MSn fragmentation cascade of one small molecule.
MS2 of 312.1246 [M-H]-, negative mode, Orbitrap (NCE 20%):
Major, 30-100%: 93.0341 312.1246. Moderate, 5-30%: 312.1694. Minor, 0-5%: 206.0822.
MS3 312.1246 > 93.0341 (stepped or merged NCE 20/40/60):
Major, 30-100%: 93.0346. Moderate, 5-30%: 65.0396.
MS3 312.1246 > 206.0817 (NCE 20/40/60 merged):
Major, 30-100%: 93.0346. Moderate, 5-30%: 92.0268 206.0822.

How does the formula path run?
C18H18NO4- -(C12H13NO3)-> C6H5O-
C18H18NO4- -(C7H6O)-> C11H12NO3-
FORMULA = C18H19NO4
SMILES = O=C(O)c1cccc(OCCN2CCOc3ccccc3C2)c1
